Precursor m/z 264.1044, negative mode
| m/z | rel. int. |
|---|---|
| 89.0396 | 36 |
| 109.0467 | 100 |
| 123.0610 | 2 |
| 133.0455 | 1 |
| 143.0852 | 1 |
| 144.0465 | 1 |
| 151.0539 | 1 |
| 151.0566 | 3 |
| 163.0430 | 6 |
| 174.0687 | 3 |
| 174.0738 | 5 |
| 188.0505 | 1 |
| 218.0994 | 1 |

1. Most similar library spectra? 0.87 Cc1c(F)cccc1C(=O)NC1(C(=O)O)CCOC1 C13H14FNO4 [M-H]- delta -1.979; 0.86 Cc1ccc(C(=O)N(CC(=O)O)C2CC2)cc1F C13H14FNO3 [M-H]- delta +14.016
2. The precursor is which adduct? [M-H]-
3. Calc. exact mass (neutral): 265.1114
4. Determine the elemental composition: C14H16FNO3
5. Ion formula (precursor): C14H15FNO3-
6. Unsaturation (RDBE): 7
7. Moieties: carboxylic acid; amide; benzene ring; aryl fluoride
8. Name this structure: 2-[N-(cyclopropylmethyl)-1-(3-fluoro-4-methylphenyl)formamido]acetic acid
9. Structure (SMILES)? Cc1ccc(C(=O)N(CC(=O)O)CC2CC2)cc1F
10. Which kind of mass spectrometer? Bruker timsTOF Pro 2
11. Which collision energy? 40 eV
12. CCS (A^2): 165.6
